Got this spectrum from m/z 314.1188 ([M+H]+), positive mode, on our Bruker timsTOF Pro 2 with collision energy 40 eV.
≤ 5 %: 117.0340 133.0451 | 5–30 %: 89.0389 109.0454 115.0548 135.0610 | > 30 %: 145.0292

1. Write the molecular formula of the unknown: C18H16FNO3
2. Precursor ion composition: C18H17FNO3+
3. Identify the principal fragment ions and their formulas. 135.0610 C9H8F+; 115.0548 C9H7+; 109.0454 C7H6F+; 89.0389 C7H5+
4. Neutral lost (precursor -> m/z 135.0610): C9H9NO3
5. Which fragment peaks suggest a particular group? 109.0454 = fluorobenzyl
6. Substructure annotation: amide, alcohol, benzene ring, furan, aryl fluoride
7. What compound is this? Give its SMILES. O=C(NCC(CO)c1ccc(F)cc1)c1coc2ccccc12
8. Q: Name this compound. N-[2-(4-fluorophenyl)-3-hydroxypropyl]-1-benzofuran-3-carboxamide
